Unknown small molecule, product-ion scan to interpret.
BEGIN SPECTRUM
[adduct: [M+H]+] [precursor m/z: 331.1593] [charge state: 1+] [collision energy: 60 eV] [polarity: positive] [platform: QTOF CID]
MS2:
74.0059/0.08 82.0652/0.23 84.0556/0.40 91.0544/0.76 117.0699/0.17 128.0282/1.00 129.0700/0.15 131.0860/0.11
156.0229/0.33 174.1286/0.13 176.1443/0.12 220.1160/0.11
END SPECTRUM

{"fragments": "128.0282 C4H6N3S+, 91.0544 C7H7+, 84.0556 C3H6N3+", "formula": "C17H22N4OS", "rdbe": "9", "smiles": "C1CC(Cc2ccccc2)CCN1C(=O)CSc1nncn1C"}
